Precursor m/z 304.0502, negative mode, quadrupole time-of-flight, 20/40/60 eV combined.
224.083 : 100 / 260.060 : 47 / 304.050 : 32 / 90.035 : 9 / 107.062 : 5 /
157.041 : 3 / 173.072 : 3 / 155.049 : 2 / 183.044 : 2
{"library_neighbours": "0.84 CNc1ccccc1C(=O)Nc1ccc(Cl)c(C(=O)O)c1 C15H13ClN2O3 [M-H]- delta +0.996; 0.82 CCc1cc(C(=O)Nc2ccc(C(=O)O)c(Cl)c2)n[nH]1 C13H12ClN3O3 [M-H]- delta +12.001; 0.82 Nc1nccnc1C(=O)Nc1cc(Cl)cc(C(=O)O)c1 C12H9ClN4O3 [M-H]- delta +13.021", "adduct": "[M-H]-", "formula": "C14H12ClN3O3", "precursor_ion": "C14H11ClN3O3-", "smiles": "O=C(O)c1cc(Cl)cc(NC(=O)c2cc(C3CC3)[nH]n2)c1"}
